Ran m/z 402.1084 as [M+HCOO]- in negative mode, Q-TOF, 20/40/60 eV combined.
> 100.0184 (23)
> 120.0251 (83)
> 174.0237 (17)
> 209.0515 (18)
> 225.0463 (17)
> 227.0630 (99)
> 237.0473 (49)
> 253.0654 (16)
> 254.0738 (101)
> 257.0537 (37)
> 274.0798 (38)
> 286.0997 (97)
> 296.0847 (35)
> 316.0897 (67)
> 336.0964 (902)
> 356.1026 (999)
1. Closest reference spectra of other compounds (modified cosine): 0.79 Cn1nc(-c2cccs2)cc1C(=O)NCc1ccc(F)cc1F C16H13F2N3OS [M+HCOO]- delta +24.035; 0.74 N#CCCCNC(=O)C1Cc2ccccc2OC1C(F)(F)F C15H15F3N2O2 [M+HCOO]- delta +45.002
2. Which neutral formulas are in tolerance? C12H21ClFN3O6 (-0.3 ppm), C16H15F4N3O2 (+0.4 ppm), C15H20ClN3O5 (+2.9 ppm), C8H16F5N5O5 (+8.5 ppm); 89 CHNOPSFCl formulas within 10 ppm
3. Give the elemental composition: C16H15F4N3O2
4. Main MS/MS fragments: 356.1026 C16H14F4N3O2-, 336.0964 C16H13F3N3O2-, 286.0997 C15H13FN3O2-, 254.0738 C14H9FN3O-, 227.0630 C13H8FN2O-
5. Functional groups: amide, nitrile, benzene ring, piperidine, trifluoromethyl, aryl fluoride
6. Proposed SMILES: CC(=O)NC1CCC(C(F)(F)F)N(C(=O)c2ccc(F)c(C#N)c2)C1
7. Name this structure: N-[1-(3-cyano-4-fluorobenzoyl)-6-(trifluoromethyl)piperidin-3-yl]acetamide
